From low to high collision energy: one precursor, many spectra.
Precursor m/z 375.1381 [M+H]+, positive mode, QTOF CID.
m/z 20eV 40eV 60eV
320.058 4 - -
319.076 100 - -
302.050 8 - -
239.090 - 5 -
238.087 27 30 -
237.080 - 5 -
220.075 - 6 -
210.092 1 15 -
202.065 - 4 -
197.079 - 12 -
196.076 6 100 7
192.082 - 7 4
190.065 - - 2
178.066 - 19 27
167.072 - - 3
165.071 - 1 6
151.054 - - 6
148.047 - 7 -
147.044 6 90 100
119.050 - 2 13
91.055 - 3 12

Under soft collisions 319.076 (C15H15N2O4S+) leads; under hard collisions 147.044 (C9H7O2+) leads.
FRAGMENTS	319.076 C15H15N2O4S+; 238.087 C15H12NO2+; 210.092 C14H12NO+; 196.076 C13H10NO+; 178.066 C13H8N+; 147.044 C9H7O2+; 119.050 C8H7O+; 91.055 C7H7+
FORMULA	C19H22N2O4S
SMILES	CC(C)(C)NS(=O)(=O)c1cccc(NC(=O)c2ccc3c(c2)CCO3)c1
